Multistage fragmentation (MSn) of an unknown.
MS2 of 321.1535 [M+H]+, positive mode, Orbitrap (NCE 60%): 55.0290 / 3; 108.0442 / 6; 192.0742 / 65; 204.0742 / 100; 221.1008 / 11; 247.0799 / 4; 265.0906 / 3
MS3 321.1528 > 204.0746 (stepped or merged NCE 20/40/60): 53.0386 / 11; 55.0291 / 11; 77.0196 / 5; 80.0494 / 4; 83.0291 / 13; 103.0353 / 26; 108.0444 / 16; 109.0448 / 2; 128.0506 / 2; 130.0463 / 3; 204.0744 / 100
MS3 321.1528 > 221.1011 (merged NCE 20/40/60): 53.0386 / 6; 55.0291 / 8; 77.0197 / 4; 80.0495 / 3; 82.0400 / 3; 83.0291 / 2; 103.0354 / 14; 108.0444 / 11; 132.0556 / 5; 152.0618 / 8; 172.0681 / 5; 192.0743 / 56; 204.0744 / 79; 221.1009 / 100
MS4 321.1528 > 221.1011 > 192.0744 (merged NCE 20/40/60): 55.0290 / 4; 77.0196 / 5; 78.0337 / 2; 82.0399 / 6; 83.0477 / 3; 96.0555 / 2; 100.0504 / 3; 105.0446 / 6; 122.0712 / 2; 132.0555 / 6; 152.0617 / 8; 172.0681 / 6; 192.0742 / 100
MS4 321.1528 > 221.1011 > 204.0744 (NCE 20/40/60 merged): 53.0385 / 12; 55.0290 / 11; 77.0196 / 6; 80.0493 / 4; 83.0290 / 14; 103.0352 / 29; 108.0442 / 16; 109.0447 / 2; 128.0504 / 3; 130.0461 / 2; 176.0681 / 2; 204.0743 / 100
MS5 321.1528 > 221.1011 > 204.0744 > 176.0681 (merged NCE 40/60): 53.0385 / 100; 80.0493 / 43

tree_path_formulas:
C13H20F3N4O2+ -(C5H11NO2)-> C8H9F3N3+
C13H20F3N4O2+ -(C5H8O2)-> C8H12F3N4+ -(CH3N)-> C7H9F3N3+
C13H20F3N4O2+ -(C5H8O2)-> C8H12F3N4+ -(H3N)-> C8H9F3N3+ -(N2)-> C8H9F3N+
Give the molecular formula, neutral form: C13H19F3N4O2
SMILES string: CC(C)(C)OC(=O)NCc1nnc2n1CC(C(F)(F)F)CC2
